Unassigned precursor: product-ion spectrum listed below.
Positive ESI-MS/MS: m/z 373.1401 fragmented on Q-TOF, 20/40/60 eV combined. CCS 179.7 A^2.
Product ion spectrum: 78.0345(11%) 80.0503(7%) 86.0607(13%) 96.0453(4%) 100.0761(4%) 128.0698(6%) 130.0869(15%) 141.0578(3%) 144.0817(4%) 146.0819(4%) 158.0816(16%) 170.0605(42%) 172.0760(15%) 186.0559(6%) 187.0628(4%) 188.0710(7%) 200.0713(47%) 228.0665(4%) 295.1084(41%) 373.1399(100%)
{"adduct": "[M+H]+", "neutral_mass": "372.1321", "fragments": "295.1084 C17H15N2O3+, 200.0713 C12H10NO2+, 172.0760 C11H10NO+, 170.0605 C11H8NO+, 158.0816 C7H12NO3+, 130.0869 C6H12NO2+, 86.0607 C4H8NO+, 78.0345 C5H4N+", "formula": "C19H20N2O6", "rdbe": "11", "smiles": "COC(=O)C1CC(O)CN1C(=O)COc1ccc(Oc2ccccn2)cc1"}
